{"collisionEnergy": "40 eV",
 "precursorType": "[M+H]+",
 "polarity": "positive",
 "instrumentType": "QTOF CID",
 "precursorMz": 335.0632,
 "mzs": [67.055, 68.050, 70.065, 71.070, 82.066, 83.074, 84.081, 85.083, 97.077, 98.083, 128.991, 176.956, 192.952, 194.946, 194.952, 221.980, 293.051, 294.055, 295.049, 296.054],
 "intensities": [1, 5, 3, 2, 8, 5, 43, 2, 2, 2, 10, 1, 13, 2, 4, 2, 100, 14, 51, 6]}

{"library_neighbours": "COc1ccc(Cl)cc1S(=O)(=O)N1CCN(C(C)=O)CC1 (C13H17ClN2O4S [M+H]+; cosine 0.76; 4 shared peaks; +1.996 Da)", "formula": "C13H16ClFN2O3S", "fragments": "293.051 C11H15ClFN2O2S+; 192.952 C6H3ClFO2S+; 84.081 C5H10N+; 82.066 C5H8N+; 68.050 C4H6N+", "smiles": "N(CC1CCN(C(C)=O)C1)S(=O)(=O)c1cc(F)cc(Cl)c1"}
